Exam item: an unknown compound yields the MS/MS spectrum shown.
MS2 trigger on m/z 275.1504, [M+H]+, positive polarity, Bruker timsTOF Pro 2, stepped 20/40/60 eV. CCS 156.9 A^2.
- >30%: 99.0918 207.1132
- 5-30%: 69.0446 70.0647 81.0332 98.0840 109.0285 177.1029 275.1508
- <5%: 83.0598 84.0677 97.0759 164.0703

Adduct [M+H]+ -> M = 275.1504 - 1.0073 = 274.1431 Da
Neutral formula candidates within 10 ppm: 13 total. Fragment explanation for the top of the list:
C14H18N4O2 +0.5 ppm, 100%
C11H19FN4O3 -3.6 ppm, 55%
C9H19ClN8 +3.7 ppm, 100%
C12H23N2O3P -5.5 ppm, 55%
C12H17F3N4 +9.5 ppm, 95%
Fragments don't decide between C14H18N4O2 and C9H19ClN8 here. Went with C14H18N4O2 (+0.5 ppm, RDBE 8).
Key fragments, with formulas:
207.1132 C11H15N2O2+, loss of C3H4N2
109.0285 C6H5O2+, loss of C8H14N4
99.0918 C5H11N2+, loss of C9H8N2O2
98.0840 C5H10N2+, loss of C9H9N2O2
81.0332 C5H5O+, loss of C9H14N4O
70.0647 C4H8N+, loss of C10H11N3O2
69.0446 C3H5N2+, loss of C11H14N2O2
The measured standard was 2-(furan-3-yl)-1-[3-(1H-imidazol-2-yl)-4-methylpiperazin-1-yl]ethan-1-one (C14H18N4O2), SMILES CN1CCN(C(=O)Cc2ccoc2)CC1c1ncc[nH]1.
